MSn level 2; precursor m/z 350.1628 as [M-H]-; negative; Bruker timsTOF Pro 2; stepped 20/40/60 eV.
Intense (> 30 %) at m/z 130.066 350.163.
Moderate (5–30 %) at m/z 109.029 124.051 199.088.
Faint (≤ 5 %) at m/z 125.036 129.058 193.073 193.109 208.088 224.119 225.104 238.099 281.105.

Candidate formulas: C19H21N5O2 (+1.6 ppm), C16H31ClNO3P (-8.3 ppm), C17H20F3N5 (+8.5 ppm); 41 CHNOPSFCl formulas within 10 ppm. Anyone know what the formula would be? C19H21N5O2. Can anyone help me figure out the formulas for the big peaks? 199.088 C12H11N2O-; 130.066 C9H8N-; 124.051 C5H6N3O-. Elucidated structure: COc1cc(N2CCN(C(=O)c3cc4ccc(C)cc4[nH]3)CC2)ncn1.
